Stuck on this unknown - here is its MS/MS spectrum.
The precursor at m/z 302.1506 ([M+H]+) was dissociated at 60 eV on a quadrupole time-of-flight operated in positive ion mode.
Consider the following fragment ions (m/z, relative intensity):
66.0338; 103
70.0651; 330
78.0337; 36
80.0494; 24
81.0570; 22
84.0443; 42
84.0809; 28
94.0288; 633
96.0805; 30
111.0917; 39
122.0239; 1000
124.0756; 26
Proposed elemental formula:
C16H19N3O3
Structure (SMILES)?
c1cc(OCC)ncc1C(=O)N1CCCC1c1cc(C)no1
What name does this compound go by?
2-ethoxy-5-[2-(3-methyl-1,2-oxazol-5-yl)pyrrolidine-1-carbonyl]pyridine
